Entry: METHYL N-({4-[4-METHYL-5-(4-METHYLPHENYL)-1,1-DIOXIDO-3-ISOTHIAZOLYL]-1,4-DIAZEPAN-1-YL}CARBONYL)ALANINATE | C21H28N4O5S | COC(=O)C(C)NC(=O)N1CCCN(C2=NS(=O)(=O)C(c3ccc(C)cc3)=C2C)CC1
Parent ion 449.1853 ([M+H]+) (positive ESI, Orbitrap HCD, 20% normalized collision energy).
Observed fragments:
major, > 30 %: 389.164 [C19H25N4O3S+] | moderate, 5–30 %: 346.122 [C17H20N3O3S+]	320.143 [C16H22N3O2S+] | minor, ≤ 5 %: 449.185 [C21H29N4O5S+]	364.132
